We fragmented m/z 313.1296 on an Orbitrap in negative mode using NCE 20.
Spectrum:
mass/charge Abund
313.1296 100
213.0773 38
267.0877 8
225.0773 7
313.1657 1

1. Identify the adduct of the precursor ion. [M-H]-
2. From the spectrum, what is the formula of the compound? C16H18N4O3
3. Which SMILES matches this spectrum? c12ccccc1nc(-n1[nH]c(C)c(CCC(=O)OCC)c1=O)[nH]2
